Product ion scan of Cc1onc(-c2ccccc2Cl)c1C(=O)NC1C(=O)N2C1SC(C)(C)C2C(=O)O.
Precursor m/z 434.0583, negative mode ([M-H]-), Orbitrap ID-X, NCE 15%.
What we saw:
dominant (> 30 %): [293.0145 [C13H10ClN2O2S-]]
intermediate (5–30 %): [390.0674 [C18H17ClN3O3S-]]
minor (≤ 5 %): [257.0377]
